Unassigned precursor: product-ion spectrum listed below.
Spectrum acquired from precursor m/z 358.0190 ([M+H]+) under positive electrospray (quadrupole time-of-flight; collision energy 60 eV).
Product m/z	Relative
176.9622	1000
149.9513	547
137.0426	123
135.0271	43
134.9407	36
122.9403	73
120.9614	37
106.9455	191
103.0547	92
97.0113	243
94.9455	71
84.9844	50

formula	C14H13Cl2N3O2S
groups	amide; pyrrolidine; thiophene; aryl chloride
smiles	O=C(Cn1ncc(Cl)c(Cl)c1=O)N1CCCC1c1cccs1
